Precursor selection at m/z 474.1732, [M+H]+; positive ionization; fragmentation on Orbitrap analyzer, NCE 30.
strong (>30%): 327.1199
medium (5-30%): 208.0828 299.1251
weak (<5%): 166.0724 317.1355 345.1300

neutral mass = 473.1659
precursor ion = C20H24N7O7+
fragments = 327.1199 C15H15N6O3+, 299.1251 C14H15N6O2+, 208.0828 C8H10N5O2+
formula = C20H23N7O7
rdbe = 13
class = Pteridines and derivatives / Pterins and derivatives
np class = Alkaloids > Pseudoalkaloids > pteridine alkaloids
groups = carboxylic acid; amide; aniline nitrogen; benzene ring; pyrimidine
smiles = Nc1nc(=O)c2c([nH]1)NCC(CNc1ccc(C(=O)NC(CCC(=O)O)C(=O)O)cc1)N2C=O
name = Calcium levofolinate
main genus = Homo
